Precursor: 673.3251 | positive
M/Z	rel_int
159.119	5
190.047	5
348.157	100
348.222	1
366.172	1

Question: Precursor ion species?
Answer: [2M+Na]+
Question: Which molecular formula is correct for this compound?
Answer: C20H23NO3
Question: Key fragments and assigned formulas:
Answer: 348.157 C20H23NNaO3+; 190.047 C8H9NNaO3+
Question: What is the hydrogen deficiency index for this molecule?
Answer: 10
Question: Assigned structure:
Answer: Cc1cccc(C2(NC(=O)c3occ4c3CCOC4)CCCC2)c1
Question: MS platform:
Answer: Bruker timsTOF Pro 2
Question: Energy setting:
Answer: 60 eV
Question: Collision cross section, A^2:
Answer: 249.2
